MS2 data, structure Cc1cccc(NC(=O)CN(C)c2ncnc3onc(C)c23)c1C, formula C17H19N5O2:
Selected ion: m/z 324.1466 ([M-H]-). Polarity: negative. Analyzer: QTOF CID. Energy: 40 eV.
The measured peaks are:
119.049,88 122.036,69 134.036,21 136.052,23 147.031,28 148.040,25 161.046,29 163.063,100
CCS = 190.6
